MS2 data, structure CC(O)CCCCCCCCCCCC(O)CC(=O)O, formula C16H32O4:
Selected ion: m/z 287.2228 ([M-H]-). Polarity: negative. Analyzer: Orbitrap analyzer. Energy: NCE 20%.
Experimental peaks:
mass/charge	Rel. Int.
59.013	590
227.201	37
287.221	999
